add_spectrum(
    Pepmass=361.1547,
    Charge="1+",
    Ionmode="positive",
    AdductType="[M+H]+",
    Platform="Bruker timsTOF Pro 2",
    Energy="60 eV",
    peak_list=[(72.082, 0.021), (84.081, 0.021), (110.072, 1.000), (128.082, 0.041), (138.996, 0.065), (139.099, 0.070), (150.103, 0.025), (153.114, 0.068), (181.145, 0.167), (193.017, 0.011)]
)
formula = C17H21ClN6O
smiles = CCCN(Cc1n[nH]c(CC)n1)Cc1nnc(-c2ccccc2Cl)o1
